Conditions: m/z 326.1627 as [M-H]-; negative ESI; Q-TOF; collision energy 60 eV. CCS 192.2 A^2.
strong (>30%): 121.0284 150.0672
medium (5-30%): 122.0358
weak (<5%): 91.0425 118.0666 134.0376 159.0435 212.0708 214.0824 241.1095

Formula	C17H21N5O2
Smiles	c1(C(=O)Nc2cc(CCC)[nH]n2)cccc(N2CCCNC2=O)c1
